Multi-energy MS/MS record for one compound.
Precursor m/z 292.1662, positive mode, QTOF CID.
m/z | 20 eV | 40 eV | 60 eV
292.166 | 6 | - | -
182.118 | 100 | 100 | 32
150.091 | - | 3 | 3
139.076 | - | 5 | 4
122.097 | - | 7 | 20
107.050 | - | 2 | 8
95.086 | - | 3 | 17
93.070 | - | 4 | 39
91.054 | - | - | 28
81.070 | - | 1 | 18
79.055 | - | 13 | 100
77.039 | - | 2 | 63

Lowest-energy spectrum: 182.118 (C10H16NO2+) on top. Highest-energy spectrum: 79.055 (C6H7+) on top.
Adduct: [M+H]+
Fragments: 182.118 C10H16NO2+, 122.097 C8H12N+, 95.086 C7H11+, 93.070 C7H9+, 91.054 C7H7+, 81.070 C6H9+, 79.055 C6H7+, 77.039 C6H5+
Formula: C15H21N3O3
Name: methyl 2-[(3-cyclopropyl-1,2,4-oxadiazol-5-yl)methyl]-octahydrocyclopenta[c]pyrrole-3a-carboxylate
Smiles: COC(=O)C12CCCC1CN(Cc1nc(C3CC3)no1)C2
